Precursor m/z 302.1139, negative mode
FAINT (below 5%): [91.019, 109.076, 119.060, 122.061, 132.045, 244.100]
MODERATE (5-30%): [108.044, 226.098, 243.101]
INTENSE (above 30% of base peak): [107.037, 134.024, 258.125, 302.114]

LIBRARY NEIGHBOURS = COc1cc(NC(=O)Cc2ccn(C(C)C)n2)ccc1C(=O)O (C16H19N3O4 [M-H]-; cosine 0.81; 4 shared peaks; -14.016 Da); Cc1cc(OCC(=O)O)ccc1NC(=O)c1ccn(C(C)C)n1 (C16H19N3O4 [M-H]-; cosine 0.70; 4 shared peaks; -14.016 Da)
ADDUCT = [M-H]-
CANDIDATE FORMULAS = C9H18N7O3P (+1.0 ppm), C15H17N3O4 (-2.4 ppm), C15H23ClFNS (-4.0 ppm), C10H20F3N3O2S (-5.5 ppm), C18H16F3N (-7.6 ppm); 36 CHNOPSFCl formulas within 10 ppm
FORMULA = C15H17N3O4
GROUPS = carboxylic acid, amide, methoxy, benzene ring, pyrazole
NAME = 3-methoxy-4-[3-(1-methyl-1H-pyrazol-4-yl)propanamido]benzoic acid
SMILES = COc1cc(C(=O)O)ccc1NC(=O)CCc1cnn(C)c1
INSTRUMENT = Bruker timsTOF Pro 2
COLLISION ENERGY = 20/40/60 eV combined
CCS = 195.0
